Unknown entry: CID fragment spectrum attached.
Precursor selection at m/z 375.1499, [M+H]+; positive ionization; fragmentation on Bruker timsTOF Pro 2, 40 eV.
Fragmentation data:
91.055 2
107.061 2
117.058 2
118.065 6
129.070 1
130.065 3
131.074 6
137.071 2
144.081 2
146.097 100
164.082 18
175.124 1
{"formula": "C18H22N4O3S", "smiles": "c1c(S(=O)(=O)N2CCc3c(ncn(C)c3=O)C2)ccc2c1N(C)CCC2", "name": "3-methyl-7-[(1-methyl-1,2,3,4-tetrahydroquinolin-7-yl)sulfonyl]-3H,4H,5H,6H,7H,8H-pyrido[3,4-d]pyrimidin-4-one"}
